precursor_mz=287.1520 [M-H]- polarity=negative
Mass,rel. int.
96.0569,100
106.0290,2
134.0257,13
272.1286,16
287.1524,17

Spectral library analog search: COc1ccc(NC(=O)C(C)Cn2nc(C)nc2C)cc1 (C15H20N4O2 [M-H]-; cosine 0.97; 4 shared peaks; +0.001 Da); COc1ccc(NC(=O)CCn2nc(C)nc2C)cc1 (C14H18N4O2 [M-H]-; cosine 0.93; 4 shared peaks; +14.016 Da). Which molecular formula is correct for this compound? C15H20N4O2. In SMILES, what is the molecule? COc1ccc(NC(=O)CC(C)n2nc(C)nc2C)cc1. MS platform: Bruker timsTOF Pro 2. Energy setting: 20/40/60 eV combined. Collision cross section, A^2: 177.8.
